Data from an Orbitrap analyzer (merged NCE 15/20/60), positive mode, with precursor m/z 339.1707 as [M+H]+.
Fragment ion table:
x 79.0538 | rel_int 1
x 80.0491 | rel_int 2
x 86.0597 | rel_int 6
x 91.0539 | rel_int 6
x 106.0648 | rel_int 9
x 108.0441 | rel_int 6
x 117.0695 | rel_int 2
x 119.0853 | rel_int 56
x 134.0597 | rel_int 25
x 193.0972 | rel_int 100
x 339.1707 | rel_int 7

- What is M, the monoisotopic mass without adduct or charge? 338.1630
- Formula, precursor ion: C20H23N2O3+
- Fragmentation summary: 193.0972 C10H13N2O2+, 134.0597 C8H8NO+, 119.0853 C9H11+
- The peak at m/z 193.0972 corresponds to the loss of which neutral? C10H10O
- Write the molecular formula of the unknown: C20H22N2O3
- functional_groups: amide, benzene ring
- Translate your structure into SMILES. CNC(=O)C1CN(C(=O)Cc2cc(C)ccc2C)c2ccccc2O1
